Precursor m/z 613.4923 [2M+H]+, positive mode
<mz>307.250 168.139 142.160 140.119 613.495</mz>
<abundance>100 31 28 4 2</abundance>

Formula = C17H30N4O
Fragments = 307.250 C17H31N4O+; 168.139 C10H18NO+; 142.160 C9H20N+; 140.119 C7H14N3+
Smiles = Cc1[nH]ncc1CCCNC(=O)N1CCCC1CC(C)(C)C
Name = 2-(2,2-dimethylpropyl)-N-[3-(5-methyl-1H-pyrazol-4-yl)propyl]pyrrolidine-1-carboxamide
Instrument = Bruker timsTOF Pro 2
Collision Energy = 20/40/60 eV combined
Ccs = 262.6
